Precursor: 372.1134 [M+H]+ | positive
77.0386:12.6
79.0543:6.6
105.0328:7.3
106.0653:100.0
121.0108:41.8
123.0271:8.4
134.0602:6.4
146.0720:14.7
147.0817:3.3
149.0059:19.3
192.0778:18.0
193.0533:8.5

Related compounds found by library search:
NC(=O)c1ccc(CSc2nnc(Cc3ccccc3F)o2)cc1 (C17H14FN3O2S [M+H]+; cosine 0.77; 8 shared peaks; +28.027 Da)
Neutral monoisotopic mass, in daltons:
371.1052
Neutral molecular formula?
C17H17N5O3S
Substructure-indicative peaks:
105.0328 = benzoyl, 77.0386 = phenyl
Substructures:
carboxylic acid, amide, thioether, benzene ring, pyrimidine
Deduced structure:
c1cc(C(N)=O)ccc1CSc1nc2nc(C)c(CC(=O)O)c(C)n2n1
Instrument:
Bruker timsTOF Pro 2
Collision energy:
60 eV
CCS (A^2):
177.7
